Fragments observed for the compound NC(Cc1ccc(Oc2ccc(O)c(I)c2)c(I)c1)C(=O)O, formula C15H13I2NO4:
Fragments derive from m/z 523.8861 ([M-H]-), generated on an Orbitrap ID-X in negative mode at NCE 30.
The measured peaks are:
• 523.8842|7 <C15H12I2NO4->
• 506.8573|13 <C15H9I2O4->
• 478.8624|3 <C14H9I2O3->
• 352.9895|2 <C14H12INO2->
• 351.9817|4 <C14H11INO2->
• 336.9709|6 <C14H10IO2->
• 126.9043|100 <I->
• 72.0085|10 <C2H2NO2->
